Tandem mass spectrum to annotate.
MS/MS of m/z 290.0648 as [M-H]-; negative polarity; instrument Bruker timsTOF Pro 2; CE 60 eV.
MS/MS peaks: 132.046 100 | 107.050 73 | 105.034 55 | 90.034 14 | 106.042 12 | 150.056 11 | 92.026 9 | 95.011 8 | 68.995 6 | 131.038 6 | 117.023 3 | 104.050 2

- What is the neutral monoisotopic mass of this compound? 291.0718
- Formula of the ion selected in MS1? C12H11F3NO4-
- Propose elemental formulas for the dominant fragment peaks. 132.046 C8H6NO-, 107.050 C7H7O-, 105.034 C7H5O-
- Suggest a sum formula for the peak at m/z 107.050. C7H7O-
- Product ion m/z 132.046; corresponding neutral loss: C4H5F3O3
- Give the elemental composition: C12H12F3NO4
- RDB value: 6
- What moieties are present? carboxylic acid; amide; phenol; benzene ring; trifluoromethyl
- Enter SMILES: Cc1ccc(C(=O)NC(CC(=O)O)C(F)(F)F)c(O)c1
